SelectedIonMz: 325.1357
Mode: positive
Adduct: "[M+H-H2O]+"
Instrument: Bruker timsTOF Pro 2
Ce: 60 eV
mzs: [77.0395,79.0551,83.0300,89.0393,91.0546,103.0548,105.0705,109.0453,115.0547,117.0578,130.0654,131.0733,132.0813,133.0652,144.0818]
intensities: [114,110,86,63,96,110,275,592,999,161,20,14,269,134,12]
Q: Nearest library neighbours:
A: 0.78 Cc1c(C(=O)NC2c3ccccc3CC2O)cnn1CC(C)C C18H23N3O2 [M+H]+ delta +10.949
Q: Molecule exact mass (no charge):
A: 342.1380
Q: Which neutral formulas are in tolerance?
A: C19H19FN2O3 (+3.0 ppm), C16H24Cl2N4 (+3.5 ppm), C13H21F3N2O5 (-3.7 ppm), C12H24F2N4OS2 (+8.9 ppm); 65 CHNOPSFCl formulas within 10 ppm
Q: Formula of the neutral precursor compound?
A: C19H19FN2O3
Q: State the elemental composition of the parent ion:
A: C19H18FN2O2+
Q: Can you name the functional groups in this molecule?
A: amide, alcohol, benzene ring, aryl fluoride
Q: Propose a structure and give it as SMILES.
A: O=C(Cc1cccc(F)c1)NCC(=O)NC1c2ccccc2CC1O
